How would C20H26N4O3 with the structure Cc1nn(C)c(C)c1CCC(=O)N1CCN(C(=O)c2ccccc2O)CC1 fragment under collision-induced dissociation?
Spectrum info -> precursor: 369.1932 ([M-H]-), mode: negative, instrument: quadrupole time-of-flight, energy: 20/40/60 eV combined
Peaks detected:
93.0345, 10 (C6H5O-) | 136.0408, 4 (C7H6NO2-) | 162.0563, 16 (C9H8NO2-) | 163.0881, 2 (C9H11N2O-) | 180.1141, 5 (C9H14N3O-) | 181.0985, 8 | 205.0984, 73 (C11H13N2O2-) | 249.1720, 4 (C13H21N4O-) | 369.1927, 100 (C20H25N4O3-)
CCS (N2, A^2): 187.8
